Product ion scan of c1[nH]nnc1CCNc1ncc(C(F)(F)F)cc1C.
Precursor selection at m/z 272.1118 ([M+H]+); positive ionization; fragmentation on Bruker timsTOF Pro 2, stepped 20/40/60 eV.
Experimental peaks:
Strong [>30%]:
140.0313 / 160.0375 / 177.0641 / 189.0641 / 227.0796 / 272.1125
Medium [5-30%]:
68.0504 / 91.0424 / 96.0565 / 113.0203 / 120.0250 / 133.0266 / 178.0550 / 185.0455 / 244.1064
Weak [<5%]:
224.1000
CCS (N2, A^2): 157.8
